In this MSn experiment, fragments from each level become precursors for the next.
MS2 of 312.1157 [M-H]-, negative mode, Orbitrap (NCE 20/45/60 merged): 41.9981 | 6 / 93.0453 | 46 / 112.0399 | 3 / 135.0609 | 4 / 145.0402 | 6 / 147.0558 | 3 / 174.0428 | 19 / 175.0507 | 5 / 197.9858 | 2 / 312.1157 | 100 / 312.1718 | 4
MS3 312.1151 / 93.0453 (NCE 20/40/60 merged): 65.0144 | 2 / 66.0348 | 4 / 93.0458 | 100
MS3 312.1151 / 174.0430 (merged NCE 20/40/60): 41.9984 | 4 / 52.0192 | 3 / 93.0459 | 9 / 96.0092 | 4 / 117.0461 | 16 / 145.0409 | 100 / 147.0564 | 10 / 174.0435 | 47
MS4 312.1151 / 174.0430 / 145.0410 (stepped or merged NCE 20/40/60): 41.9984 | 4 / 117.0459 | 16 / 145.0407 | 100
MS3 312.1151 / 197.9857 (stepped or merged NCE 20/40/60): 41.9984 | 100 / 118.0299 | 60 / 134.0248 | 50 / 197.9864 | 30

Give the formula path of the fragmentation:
C17H15FN3O2-, minus C12H10FNO2 gives C5H5N2-
C17H15FN3O2-, minus C8H9FN gives C9H6N2O2-, minus CHO gives C8H5N2O-
Anyone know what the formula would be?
C17H16FN3O2
Enter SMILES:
n1ccc(NC(=O)C2CC(=O)N(C)C2c2ccc(F)cc2)cc1
